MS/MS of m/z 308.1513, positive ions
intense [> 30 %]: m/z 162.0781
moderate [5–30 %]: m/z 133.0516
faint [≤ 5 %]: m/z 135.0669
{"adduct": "[M+H]+", "neutral_mass": "307.1433", "formula": "C17H17N5O", "fragments": "162.0781 C7H8N5+; 133.0516 C6H5N4+", "smiles": "Cn1ncc2c(N3CC=C(c4ccc(O)cc4)CC3)ncnc21", "name": "4-(1-{1-methyl-1H-pyrazolo[3,4-d]pyrimidin-4-yl}-1,2,3,6-tetrahydropyridin-4-yl)phenol", "instrument": "Bruker timsTOF Pro 2", "collision_energy": "40 eV", "ccs": "177.4"}
